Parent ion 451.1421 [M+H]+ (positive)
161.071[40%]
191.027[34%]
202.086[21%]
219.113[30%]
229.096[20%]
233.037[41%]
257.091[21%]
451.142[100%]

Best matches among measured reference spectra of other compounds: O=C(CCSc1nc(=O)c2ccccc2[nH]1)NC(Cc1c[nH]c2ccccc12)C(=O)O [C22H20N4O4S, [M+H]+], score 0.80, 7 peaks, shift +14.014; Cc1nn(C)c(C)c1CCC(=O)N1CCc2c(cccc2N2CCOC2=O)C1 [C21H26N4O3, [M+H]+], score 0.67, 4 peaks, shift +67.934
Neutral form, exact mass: 450.1362
Formula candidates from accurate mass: C21H27ClF3O3P (+2.2 ppm), C19H18N10O2S (+3.0 ppm), C23H22N4O4S (-3.0 ppm); 140 CHNOPSFCl formulas within 5 ppm
Q: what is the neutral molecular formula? C23H22N4O4S
What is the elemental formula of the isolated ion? C23H23N4O4S+
Sum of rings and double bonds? 15
Structure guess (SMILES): C(c1c[nH]c2ccccc12)C(NC(=O)CSCc1nc(=O)c2ccccc2[nH]1)C(=O)OC
Can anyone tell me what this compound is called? methyl rac-(2S)-3-(1H-indol-3-yl)-2-[[2-[(4-oxo-3H-quinazolin-2-yl)methylsulfanyl]acetyl]amino]propanoate
Which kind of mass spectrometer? Orbitrap ID-X
CE: 20% (normalized)
